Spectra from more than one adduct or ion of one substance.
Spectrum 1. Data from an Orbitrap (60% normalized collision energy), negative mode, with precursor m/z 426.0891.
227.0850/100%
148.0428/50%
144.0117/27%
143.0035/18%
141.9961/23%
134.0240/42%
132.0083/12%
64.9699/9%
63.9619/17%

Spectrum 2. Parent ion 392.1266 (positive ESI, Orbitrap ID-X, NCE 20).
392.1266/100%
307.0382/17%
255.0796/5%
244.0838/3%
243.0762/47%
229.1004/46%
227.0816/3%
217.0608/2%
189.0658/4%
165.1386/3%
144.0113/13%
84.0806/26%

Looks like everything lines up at 391.1197 from 426.0891 as [M+Cl]-, 391.1193 from 392.1266 as [M+H]+ neutral.
Which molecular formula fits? C18H21N3O5S. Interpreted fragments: from the [M+Cl]- precursor, 64.9699 HO2S-; 63.9619 O2S-. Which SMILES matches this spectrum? Cn1cc(S(=O)(=O)N2CCCCC2)cc1C(=O)Nc1ccc2c(c1)OCO2.
